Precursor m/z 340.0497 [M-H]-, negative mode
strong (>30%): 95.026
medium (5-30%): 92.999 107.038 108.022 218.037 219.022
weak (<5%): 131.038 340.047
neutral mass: 341.0567
candidate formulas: C17H12ClN3O3 (+0.8 ppm), C8H13F5N3O4P (+1.7 ppm), C10H14F2N3O6P (-5.4 ppm); 101 CHNOPSFCl formulas within 10 ppm
formula: C17H12ClN3O3
fragments: 218.037 C12H9ClNO-; 95.026 C4H3N2O-
smiles: O=C(Nc1ccc(Oc2cccc(Cl)c2)cc1)c1ccc(=O)[nH]n1
instrument: Bruker timsTOF Pro 2
collision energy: 40 eV
ccs: 190.1
